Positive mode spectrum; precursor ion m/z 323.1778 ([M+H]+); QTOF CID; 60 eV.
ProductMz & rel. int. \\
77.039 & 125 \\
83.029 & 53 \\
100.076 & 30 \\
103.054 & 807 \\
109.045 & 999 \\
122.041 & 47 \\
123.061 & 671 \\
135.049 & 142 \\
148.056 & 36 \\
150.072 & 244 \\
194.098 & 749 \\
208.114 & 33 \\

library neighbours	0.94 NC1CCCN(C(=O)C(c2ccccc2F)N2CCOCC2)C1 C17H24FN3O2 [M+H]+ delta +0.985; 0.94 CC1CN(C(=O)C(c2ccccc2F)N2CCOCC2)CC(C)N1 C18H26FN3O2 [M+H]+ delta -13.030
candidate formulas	C12H27ClN6S (-0.4 ppm), C17H23FN2O3 (+3.9 ppm), C17H23F5 (-4.6 ppm); 30 CHNOPSFCl formulas within 10 ppm
formula	C17H23FN2O3
fragments	208.114 C12H15FNO+; 194.098 C11H13FNO+; 150.072 C9H9FN+; 148.056 C9H7FN+; 135.049 C8H6FN+; 122.041 C7H5FN+; 109.045 C7H6F+; 77.039 C6H5+
diagnostic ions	109.045 = fluorobenzyl; 100.076 = methylene-morpholinium; 77.039 = phenyl
smiles	O=C(C(c1ccccc1F)N1CCOCC1)N1CCCOCC1
